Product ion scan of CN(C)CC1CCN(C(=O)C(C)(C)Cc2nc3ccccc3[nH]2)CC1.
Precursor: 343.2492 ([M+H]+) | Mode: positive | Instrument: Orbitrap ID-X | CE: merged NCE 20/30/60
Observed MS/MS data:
98.096:51[C6H12N+] 119.060:3[C7H7N2+] 120.044:2 131.060:3[C8H7N2+] 132.068:2[C8H8N2+] 133.076:2[C8H9N2+] 143.154:36[C8H19N2+] 158.084:9[C10H10N2+] 173.107:98[C11H13N2+] 201.102:100[C12H13N2O+] 202.109:3 265.119:3 343.250:5[C20H31N4O+]
